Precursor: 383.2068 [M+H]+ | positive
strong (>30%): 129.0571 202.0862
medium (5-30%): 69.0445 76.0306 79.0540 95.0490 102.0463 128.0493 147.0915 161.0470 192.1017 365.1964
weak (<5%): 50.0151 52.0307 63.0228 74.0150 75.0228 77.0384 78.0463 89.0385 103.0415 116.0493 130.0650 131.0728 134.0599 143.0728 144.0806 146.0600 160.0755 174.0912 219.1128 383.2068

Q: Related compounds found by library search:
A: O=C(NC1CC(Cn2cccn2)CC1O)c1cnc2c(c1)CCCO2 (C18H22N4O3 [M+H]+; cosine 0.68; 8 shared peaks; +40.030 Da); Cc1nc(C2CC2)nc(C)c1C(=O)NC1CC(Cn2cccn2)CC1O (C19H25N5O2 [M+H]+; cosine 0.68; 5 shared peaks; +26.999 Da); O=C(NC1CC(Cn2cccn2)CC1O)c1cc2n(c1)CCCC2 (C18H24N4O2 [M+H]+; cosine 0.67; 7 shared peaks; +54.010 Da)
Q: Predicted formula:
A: C21H26N4O3
Q: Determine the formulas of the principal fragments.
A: 202.0862 C12H12NO2+, 147.0915 C9H11N2+, 129.0571 C9H7N+, 79.0540 C6H7+, 69.0445 C3H5N2+
Q: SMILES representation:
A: COCCn1ccc2c(C(=O)NC3CC(Cn4cccn4)CC3O)cccc21
Q: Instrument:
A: Orbitrap ID-X, MSn scans merged into one pseudo-MS2
Q: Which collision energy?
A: NCE 20/30/40/60 merged
